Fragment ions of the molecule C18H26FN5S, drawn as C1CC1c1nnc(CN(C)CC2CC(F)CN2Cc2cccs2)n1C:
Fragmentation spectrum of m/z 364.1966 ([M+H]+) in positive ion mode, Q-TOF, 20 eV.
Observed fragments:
364.1974 100
241.1176 43
221.1081 11
220.0910 19
198.0754 27
154.0689 3
145.1143 3
97.0111 4
CCS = 183.8
